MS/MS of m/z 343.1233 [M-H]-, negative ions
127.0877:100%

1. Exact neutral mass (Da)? 344.1307
2. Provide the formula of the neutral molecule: C17H20N4O2S
3. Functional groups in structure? amide, urea, pyridine, piperidine, thiophene
4. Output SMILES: Cc1cc(-c2ncccc2NC(=O)N2CCCC(C(N)=O)C2)cs1
5. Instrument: Bruker timsTOF Pro 2
6. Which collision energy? 40 eV
7. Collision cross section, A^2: 190.1
